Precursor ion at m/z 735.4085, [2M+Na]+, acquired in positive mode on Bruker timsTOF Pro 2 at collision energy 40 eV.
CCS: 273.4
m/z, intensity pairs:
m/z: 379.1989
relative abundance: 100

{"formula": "C21H28N2O3", "precursor_ion": "C42H56N4NaO6+", "fragments": "379.1989 C21H28N2NaO3+"}
